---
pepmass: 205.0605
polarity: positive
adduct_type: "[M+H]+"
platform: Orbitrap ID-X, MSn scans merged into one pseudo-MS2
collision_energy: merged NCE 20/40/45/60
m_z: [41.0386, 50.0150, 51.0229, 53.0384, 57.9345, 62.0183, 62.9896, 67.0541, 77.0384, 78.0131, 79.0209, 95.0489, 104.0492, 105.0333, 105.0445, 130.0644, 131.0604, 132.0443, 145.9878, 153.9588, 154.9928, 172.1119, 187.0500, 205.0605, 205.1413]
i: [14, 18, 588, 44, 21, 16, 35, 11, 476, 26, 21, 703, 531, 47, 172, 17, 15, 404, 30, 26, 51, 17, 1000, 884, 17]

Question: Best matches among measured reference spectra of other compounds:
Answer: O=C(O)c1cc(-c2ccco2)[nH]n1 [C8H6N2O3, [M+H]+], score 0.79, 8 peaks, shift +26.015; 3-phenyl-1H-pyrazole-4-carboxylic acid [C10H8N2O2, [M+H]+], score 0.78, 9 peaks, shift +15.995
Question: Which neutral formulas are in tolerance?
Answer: C8H10F2N2S (-0.3 ppm), C10H8N2O3 (-1.3 ppm), C7H12ClF3O (+1.7 ppm), C6H12F3O2P (+2.6 ppm), C5H9ClN6O (+2.9 ppm)
Question: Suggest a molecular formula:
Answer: C10H8N2O3
Question: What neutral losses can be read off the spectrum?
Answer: H2O (water) to 187.0500
Question: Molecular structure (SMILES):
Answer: O=C(O)c1nn(-c2ccccc2)cc1O
